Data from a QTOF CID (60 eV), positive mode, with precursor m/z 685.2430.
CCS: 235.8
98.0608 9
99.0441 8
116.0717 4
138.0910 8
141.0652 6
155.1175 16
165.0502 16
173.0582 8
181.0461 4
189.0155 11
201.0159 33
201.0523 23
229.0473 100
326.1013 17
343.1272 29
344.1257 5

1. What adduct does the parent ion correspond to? [2M+H]+
2. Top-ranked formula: C16H17F3N2O3
3. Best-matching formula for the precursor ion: C32H35F6N4O6+
4. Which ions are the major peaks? 229.0473 C11H8F3O2+; 201.0523 C10H8F3O+; 201.0159 C9H4F3O2+; 189.0155 C8H4F3O2+; 181.0461 C10H7F2O+; 141.0652 C6H9N2O2+; 98.0608 C5H8NO+
5. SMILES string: C=CCOc1ccc(C(F)(F)F)cc1C(=O)NC1CCC(=O)NC1
